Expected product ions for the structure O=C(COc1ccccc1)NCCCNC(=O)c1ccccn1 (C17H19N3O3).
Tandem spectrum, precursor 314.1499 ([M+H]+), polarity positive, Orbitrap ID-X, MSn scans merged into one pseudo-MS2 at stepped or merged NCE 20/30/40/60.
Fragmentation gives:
large (above 30% of base peak) at m/z 96.0443 99.0677 135.0552 163.0866 192.1020 314.1503.
medium (5-30%) at m/z 43.0417 71.0365 78.0337 107.0490 124.0392 162.1026.
